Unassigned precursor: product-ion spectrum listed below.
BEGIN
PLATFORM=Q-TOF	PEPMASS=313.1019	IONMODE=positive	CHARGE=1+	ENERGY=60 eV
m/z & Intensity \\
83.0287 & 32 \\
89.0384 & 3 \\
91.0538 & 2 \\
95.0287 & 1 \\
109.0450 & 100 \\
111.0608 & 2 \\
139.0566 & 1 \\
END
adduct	[M+H]+
neutral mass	312.0944
precursor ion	C14H18FN2O3S+
fragments	109.0450 C7H6F+; 83.0287 C5H4F+
diagnostic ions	109.0450 = fluorobenzyl
formula	C14H17FN2O3S
rdbe	7
groups	amide; imide; methoxy; urea; thioether; benzene ring; aryl fluoride
smiles	COc1ccc(F)cc1CSCC(=O)NC(=O)NC1CC1
name	3-cyclopropyl-1-(2-{[(5-fluoro-2-methoxyphenyl)methyl]sulfanyl}acetyl)urea
